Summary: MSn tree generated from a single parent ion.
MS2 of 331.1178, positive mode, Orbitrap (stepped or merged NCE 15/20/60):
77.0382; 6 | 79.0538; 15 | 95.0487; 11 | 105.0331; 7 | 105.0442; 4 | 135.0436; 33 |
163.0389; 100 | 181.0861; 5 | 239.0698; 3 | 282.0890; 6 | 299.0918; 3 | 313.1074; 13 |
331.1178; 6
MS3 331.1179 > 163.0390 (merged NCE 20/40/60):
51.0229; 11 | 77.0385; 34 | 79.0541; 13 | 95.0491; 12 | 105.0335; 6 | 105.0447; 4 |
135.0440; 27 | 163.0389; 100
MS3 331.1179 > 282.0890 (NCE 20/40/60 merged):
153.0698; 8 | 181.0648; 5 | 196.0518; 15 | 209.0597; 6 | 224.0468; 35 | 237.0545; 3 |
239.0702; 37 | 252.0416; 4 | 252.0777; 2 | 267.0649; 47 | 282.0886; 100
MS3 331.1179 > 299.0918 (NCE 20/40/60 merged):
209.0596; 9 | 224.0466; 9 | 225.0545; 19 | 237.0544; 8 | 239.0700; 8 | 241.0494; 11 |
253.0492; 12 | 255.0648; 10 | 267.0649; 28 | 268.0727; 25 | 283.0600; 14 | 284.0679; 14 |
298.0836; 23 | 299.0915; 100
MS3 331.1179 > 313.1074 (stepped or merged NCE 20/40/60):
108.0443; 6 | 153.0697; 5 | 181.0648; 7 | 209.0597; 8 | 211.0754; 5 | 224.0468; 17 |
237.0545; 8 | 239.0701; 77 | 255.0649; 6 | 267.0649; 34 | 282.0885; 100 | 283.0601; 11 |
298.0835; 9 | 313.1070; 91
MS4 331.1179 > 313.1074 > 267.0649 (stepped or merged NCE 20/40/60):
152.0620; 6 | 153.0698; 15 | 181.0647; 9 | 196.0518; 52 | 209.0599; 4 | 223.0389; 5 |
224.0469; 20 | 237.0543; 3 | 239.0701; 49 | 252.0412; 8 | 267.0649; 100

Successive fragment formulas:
C18H19O6+ -(C9H12O3)-> C9H7O3+
C18H19O6+ -(CH5O2)-> C17H14O4+
C18H19O6+ -(CH4O)-> C17H15O5+
C18H19O6+ -(H2O)-> C18H17O5+ -(C2H6O)-> C16H11O4+
{"adduct": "[M+H-H2O]+", "formula": "C18H20O7", "smiles": "COc1cc(C(O)c2cc3c(cc2CO)OCO3)cc(OC)c1OC"}
